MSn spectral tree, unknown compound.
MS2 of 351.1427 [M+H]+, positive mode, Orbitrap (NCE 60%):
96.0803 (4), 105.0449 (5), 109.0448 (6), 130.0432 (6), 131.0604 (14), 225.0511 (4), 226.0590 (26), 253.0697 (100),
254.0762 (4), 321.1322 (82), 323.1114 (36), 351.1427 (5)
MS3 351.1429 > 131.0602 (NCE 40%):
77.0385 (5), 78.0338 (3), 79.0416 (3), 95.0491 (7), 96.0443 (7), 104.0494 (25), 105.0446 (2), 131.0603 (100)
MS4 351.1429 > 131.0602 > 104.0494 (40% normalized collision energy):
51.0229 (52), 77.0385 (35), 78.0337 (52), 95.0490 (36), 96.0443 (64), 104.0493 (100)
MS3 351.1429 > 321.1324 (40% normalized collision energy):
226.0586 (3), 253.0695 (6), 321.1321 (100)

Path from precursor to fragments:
C17H18F3N4O+ -(CH2O)-> C16H16F3N4+
- Top-ranked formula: C17H17F3N4O
- What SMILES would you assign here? FC(F)(F)c1cc(N2CCC3(CCO3)CC2)nc(-c2ccncc2)n1
